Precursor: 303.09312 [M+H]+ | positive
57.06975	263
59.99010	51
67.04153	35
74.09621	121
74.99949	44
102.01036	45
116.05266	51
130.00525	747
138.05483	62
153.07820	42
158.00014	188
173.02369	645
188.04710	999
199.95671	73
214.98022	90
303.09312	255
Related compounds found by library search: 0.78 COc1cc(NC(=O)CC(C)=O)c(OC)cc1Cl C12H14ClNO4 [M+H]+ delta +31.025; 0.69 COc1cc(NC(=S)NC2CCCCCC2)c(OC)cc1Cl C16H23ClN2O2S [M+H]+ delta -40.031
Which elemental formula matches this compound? C13H19ClN2O2S
Which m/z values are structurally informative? 57.06975 = butyl cation
Best-matching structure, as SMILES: COc1cc(NC(=S)NCC(C)C)c(OC)cc1Cl
Which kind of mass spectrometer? Orbitrap ID-X, MSn scans merged into one pseudo-MS2
Collision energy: merged NCE 20/30/40/60
